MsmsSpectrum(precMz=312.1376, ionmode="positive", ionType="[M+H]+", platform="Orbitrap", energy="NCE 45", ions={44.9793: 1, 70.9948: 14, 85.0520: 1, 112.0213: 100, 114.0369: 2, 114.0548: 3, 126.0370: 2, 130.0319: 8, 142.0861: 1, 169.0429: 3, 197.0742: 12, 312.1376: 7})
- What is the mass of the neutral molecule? 311.1304
- Top-ranked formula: C14H21N3O3S
- Major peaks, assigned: 197.0742 C9H13N2OS+, 112.0213 C5H6NS+
- SMILES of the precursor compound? Cc1nc(CN2CCOC(C(=O)N3CCOCC3)C2)cs1
